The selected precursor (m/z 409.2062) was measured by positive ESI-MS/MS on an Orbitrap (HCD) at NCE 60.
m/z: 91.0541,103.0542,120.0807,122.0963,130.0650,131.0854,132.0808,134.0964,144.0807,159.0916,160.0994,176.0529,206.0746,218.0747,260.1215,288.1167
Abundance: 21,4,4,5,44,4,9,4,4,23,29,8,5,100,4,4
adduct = [M+H]+
formula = C23H28N4OS
groups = amide, thioether, benzene ring
smiles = CCCn1c(CCc2ccccc2)nnc1SCC(=O)Nc1c(C)cccc1C
